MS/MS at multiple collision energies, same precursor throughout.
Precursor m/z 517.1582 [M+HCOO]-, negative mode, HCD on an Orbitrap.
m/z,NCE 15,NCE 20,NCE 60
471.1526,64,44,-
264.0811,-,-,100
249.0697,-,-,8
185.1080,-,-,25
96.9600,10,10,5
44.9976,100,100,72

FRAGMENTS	471.1526 C23H27N4O3S2-, 264.0811 C12H14N3O2S-, 96.9600 HO4S-
FORMULA	C23H28N4O3S2
SMILES	N(Cc1cccs1)C(=O)C1CCN(S(=O)(=O)c2c(C)nn(-c3ccc(C)cc3)c2C)CC1
